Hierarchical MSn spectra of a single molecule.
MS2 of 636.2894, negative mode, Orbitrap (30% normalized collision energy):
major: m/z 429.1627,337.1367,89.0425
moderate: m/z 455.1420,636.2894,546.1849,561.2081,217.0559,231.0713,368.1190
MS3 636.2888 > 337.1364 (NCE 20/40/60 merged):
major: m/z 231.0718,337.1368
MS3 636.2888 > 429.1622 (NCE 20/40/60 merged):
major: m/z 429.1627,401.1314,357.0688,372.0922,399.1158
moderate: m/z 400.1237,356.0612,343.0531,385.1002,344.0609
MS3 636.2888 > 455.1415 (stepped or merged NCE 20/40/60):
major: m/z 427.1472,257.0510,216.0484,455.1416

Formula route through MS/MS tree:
C38H42N3O4S- -(C18H21NO3)-> C20H21N2OS-
C38H42N3O4S- -(C9H21NO2S)-> C29H21N2O2-
Question: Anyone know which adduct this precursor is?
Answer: [M-H]-
Question: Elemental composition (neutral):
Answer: C38H43N3O4S
Question: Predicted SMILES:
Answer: CCOc1ccc(-c2ccc(Cn3c(CC(C)(C)C(=O)O)c(SC(C)(C)C)c4cc(OCc5ccc(C)cn5)ccc43)cc2)cn1
Question: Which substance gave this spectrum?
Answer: Fiboflapon
